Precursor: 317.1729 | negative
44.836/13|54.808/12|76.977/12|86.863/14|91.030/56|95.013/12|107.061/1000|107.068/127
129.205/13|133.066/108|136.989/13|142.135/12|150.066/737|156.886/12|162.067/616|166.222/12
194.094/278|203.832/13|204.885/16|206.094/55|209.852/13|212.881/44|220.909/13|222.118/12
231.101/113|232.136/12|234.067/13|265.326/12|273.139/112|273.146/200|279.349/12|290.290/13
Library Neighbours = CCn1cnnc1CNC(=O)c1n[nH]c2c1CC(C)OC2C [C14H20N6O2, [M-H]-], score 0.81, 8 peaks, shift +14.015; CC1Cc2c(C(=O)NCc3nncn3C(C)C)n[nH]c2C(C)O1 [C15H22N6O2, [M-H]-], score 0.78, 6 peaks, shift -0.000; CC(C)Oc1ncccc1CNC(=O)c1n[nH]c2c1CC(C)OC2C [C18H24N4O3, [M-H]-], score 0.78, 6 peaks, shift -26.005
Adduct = [M-H]-
Neutral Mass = 318.1804
Formula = C15H22N6O2
Fragments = 162.067 C8H8N3O-; 150.066 C7H8N3O-; 107.061 C6H7N2-
Smiles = C(=O)(NCc1ncnn1C(C)C)c1n[nH]c2c1CC(C)OC2C
Instrument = Bruker timsTOF Pro 2
Collision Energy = 40 eV
Ccs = 189.5
